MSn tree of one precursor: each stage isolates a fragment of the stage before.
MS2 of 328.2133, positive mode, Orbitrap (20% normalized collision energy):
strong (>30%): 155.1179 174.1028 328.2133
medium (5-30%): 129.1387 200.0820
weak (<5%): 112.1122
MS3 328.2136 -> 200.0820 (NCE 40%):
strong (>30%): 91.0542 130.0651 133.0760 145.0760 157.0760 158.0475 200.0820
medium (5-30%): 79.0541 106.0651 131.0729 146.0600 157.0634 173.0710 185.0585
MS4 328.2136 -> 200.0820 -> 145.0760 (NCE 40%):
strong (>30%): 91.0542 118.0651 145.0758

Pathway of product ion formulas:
C18H26N5O+ -(C7H16N2)-> C11H10N3O+ -(C2HNO)-> C9H9N2+
{"adduct": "[M+H]+", "formula": "C18H25N5O", "smiles": "CCN1CCC(NC(=O)Nc2ccnn2-c2ccccc2C)CC1"}
